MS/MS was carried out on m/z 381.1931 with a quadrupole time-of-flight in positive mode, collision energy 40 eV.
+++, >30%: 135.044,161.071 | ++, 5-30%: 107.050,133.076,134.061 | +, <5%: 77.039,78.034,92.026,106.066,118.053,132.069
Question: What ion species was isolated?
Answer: [M+H]+
Question: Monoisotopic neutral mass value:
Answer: 380.1848
Question: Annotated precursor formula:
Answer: C21H25N4O3+
Question: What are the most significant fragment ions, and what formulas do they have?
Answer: 161.071 C9H9N2O+, 135.044 C8H7O2+, 134.061 C8H8NO+, 133.076 C8H9N2+, 118.053 C7H6N2+, 107.050 C7H7O+, 106.066 C7H8N+, 77.039 C6H5+
Question: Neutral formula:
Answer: C21H24N4O3
Question: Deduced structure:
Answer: COc1cccc(C(=O)N2CCN(C(=O)c3ccc(NC4CC4)nc3)CC2)c1
Question: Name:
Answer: N-cyclopropyl-5-[4-(3-methoxybenzoyl)piperazine-1-carbonyl]pyridin-2-amine
